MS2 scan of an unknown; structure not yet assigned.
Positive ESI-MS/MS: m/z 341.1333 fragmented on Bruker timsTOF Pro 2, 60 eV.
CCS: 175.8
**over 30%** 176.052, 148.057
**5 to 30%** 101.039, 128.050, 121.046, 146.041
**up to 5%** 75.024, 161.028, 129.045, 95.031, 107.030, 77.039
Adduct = [M+H]+
Formula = C16H21FN2O3S
Smiles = S(=O)(=O)(CC)CC(C)N(C)C(=O)c1cn(C)c2ccc(F)cc12
Name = N-[1-(ethanesulfonyl)propan-2-yl]-5-fluoro-N,1-dimethyl-1H-indole-3-carboxamide
